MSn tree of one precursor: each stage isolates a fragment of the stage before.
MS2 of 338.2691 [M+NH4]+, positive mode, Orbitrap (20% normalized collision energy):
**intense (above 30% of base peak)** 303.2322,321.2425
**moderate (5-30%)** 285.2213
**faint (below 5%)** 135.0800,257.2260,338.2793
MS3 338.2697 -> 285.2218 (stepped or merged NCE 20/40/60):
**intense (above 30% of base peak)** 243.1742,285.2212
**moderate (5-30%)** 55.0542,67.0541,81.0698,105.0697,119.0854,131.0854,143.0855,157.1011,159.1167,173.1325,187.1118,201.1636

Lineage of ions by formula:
C20H36NO3+ -(H7NO2)-> C20H29O+
Proposed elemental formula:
C20H32O3
In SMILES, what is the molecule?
C1(=O)C=C(C)C2(C)CCC(C)C(C)(CCC(C)CC(=O)O)C2C1
Compound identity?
DITERPENE DERIV 329
